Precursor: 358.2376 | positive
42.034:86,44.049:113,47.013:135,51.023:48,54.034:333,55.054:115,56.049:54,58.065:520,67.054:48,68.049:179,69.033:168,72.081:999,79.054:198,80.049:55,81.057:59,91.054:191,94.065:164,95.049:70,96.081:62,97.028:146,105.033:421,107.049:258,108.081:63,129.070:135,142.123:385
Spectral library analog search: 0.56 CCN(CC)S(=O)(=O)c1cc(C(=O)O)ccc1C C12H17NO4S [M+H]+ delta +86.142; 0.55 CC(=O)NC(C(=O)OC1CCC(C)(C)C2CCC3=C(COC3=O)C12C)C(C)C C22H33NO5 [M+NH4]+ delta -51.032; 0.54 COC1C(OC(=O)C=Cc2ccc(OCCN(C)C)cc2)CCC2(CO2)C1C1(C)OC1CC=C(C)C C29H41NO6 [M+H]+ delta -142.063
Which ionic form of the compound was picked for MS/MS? [M+H]+
Molecular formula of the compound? C22H31NO3
What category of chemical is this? Benzene and substituted derivatives
Which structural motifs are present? ester; alcohol; tertiary amine; benzene ring; alkyne
Output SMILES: CCN(CC)CC#CCOC(=O)C(O)(c1ccccc1)C1CCCCC1
What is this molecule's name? oxybutynin
Which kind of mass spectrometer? Orbitrap ID-X
Which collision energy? NCE 60
